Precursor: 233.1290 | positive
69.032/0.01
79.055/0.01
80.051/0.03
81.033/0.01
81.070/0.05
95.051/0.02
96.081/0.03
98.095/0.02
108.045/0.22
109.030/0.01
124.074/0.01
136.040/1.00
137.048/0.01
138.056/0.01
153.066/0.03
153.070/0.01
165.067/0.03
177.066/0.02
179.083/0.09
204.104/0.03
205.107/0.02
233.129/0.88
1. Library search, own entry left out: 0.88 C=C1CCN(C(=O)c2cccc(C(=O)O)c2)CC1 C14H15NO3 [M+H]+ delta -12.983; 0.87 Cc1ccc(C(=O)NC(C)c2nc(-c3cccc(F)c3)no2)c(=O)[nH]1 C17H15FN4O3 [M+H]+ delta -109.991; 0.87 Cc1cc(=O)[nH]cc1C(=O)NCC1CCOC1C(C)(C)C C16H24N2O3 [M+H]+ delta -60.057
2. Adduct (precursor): [M+H-CH3OH]+
3. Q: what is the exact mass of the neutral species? 264.1474
4. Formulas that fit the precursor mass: C14H20N2O3 (+2.1 ppm), C12H25O4P (-4.2 ppm), C13H25ClO3 (-4.9 ppm), C9H21ClN6O (+5.3 ppm), C8H21N6O2P (+6.0 ppm); 12 CHNOPSFCl formulas within 10 ppm
5. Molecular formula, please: C14H20N2O3
6. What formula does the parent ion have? C13H17N2O2+
7. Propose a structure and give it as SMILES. COC1CCCN(C(=O)c2ocnc2C2CC2)CC1
8. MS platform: Bruker timsTOF Pro 2
9. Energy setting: 20 eV
10. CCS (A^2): 148.7
